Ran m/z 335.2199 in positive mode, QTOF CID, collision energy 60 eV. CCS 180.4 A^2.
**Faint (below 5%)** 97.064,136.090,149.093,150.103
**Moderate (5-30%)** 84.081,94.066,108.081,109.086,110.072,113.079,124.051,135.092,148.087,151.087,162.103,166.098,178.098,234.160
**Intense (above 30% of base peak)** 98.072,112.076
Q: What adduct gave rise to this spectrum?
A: [M+H]+
Q: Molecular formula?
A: C16H26N6O2
Q: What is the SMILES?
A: Cn1cnnc1CC1(O)CCCN(Cc2noc(C(C)(C)C)n2)C1
